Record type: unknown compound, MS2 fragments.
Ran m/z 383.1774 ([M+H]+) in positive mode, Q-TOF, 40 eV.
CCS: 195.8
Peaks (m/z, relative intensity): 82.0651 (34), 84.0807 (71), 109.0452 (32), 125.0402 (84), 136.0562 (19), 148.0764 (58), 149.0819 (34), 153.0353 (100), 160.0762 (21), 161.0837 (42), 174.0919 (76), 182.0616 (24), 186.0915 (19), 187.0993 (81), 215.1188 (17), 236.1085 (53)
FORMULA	C22H23FN2O3
NAME	2-(2-fluorophenyl)-2-[4-(5-methoxy-1H-indol-3-yl)piperidin-1-yl]acetic acid
SMILES	COc1ccc2[nH]cc(C3CCN(C(C(=O)O)c4ccccc4F)CC3)c2c1
